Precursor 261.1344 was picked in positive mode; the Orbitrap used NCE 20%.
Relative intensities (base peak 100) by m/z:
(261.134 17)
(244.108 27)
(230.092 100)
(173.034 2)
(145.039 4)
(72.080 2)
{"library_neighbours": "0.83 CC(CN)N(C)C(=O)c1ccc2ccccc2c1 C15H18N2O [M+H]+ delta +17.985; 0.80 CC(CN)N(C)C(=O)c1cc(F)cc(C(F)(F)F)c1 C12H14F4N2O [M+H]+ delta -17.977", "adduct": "[M+H]+", "candidate_formulas": "C13H16N4O2 (-0.8 ppm), C10H20ClF3N2 (+1.6 ppm), C8H17ClN8 (+2.5 ppm), C8H16F4N4O (+4.2 ppm), C8H19F3N4S (-4.3 ppm); 7 CHNOPSFCl formulas within 5 ppm", "formula": "C13H16N4O2", "fragments": "244.108 C13H14N3O2+; 230.092 C12H12N3O2+; 145.039 C8H5N2O+", "neutral_losses": "H3N (ammonia) to 244.108; CH5N (methylamine) to 230.092", "smiles": "CNC(C)CNC(=O)c1cc(-c2ccccn2)no1"}
